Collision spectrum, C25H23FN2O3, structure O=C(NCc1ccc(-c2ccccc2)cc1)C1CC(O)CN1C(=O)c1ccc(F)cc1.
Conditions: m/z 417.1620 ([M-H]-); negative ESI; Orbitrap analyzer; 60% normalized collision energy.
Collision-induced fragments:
- [41.998, 729]
- [66.034, 610]
- [82.029, 387]
- [95.030, 999]
- [138.035, 298]
- [139.020, 171]
- [144.045, 163]
- [145.052, 342]
- [163.056, 131]
- [170.061, 169]
- [188.052, 140]
- [190.067, 375]
